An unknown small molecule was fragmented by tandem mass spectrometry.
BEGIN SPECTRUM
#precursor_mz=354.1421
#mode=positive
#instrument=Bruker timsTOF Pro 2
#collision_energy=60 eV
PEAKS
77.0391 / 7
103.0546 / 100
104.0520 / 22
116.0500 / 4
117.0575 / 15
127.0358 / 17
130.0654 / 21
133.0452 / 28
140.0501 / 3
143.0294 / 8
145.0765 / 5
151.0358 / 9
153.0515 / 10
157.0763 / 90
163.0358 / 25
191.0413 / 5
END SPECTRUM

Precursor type [M+H]+; M(neutral) = 354.1421 - 1.0073 = 353.1348 Da.
Accurate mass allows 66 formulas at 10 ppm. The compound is C20H17F2N3O (+2.4 ppm, 13 rings plus double bonds).
Main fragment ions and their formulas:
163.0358 C10H5F2+, loss of C10H13N3O
157.0763 C10H9N2+, loss of C10H9F2NO
133.0452 C9H6F+, loss of C11H12FN3O
127.0358 C7H5F2+, loss of C13H13N3O
103.0546 C8H7+, loss of C12H11F2N3O
Annotation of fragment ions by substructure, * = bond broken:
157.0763 *Cc1ncc(-c2ccccc2)[nH]1
127.0358 *C(*)c1ccc(F)c(F)c1
The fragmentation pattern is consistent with c1(F)cc(C2CC2C(=O)NCc2ncc(-c3ccccc3)[nH]2)ccc1F, formula C20H17F2N3O.
Note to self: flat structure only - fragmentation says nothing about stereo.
